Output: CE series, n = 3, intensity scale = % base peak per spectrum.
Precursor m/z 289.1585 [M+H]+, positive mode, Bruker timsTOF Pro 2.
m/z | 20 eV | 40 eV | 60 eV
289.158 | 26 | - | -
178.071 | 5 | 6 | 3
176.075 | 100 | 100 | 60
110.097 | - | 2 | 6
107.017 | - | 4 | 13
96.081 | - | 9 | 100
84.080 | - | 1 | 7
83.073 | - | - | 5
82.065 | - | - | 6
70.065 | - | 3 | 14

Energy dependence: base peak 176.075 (C7H14NO2S+) at low CE -> 96.081 (C6H10N+) at high CE.
1. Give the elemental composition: C13H24N2O3S
2. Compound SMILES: CC(C(=O)N1CCCCC1)N1CCCS(=O)(=O)CC1
